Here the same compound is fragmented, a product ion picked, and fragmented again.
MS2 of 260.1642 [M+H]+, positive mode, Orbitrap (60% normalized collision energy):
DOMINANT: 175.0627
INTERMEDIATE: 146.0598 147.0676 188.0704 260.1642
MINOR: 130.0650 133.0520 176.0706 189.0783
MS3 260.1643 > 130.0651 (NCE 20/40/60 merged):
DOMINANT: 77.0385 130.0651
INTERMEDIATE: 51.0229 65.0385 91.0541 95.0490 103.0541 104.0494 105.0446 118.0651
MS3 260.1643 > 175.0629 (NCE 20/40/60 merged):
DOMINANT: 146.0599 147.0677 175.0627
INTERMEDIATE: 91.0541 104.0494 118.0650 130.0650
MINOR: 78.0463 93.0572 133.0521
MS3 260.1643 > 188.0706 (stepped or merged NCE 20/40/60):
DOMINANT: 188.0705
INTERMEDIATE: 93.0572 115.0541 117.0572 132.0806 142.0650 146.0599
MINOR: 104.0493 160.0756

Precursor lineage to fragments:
C16H22NO2+ -(C7H14O2)-> C9H8N+
C16H22NO2+ -(C6H13)-> C10H9NO2+
C16H22NO2+ -(C5H12)-> C11H10NO2+
Formula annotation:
C16H21NO2
Propose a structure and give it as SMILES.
CCCCCCCc1[nH]c2ccccc2c(=O)c1O
Compound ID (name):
2-HEPTYL-3-HYDROXY-4-QUINOLONE
